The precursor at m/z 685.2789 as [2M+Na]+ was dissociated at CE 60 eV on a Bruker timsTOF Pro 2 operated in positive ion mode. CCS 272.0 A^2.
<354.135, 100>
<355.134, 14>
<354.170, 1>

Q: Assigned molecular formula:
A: C16H18FN5O2
